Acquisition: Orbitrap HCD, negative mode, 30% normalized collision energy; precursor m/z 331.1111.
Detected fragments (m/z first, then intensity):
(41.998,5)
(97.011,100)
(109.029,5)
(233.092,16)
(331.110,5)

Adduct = [M-H]-
Formula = C17H20N2O3S
Groups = amide; piperidine; furan; thiophene
Smiles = Cc1csc(C(=O)NCC2CCN(C(=O)c3ccoc3)CC2)c1
